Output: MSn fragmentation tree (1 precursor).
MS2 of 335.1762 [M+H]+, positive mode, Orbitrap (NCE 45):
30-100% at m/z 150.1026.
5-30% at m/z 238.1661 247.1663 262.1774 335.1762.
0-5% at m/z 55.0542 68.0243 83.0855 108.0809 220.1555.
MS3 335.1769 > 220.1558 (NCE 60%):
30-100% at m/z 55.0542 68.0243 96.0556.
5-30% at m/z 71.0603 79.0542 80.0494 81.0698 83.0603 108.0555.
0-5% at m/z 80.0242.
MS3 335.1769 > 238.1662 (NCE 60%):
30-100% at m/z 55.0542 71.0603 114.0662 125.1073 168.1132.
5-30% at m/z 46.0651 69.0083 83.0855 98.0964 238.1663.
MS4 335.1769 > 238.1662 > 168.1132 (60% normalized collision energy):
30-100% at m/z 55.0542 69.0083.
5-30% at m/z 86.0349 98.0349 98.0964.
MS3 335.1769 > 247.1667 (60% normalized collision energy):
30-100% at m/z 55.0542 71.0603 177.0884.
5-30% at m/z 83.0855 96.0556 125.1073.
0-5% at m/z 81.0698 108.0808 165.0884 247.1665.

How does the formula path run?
C14H23N8S+ -(C3H5N3S)-> C11H18N5+
1. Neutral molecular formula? C14H22N8S
2. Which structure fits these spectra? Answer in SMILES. CSc1ncn(-c2nc(N(C)C)nc(N3CCCCCC3)n2)n1
3. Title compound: 4-(AZEPAN-1-YL)-N,N-DIMETHYL-6-[3-(METHYLSULFANYL)-1H-1,2,4-TRIAZOL-1-YL]-1,3,5-TRIAZIN-2-AMINE
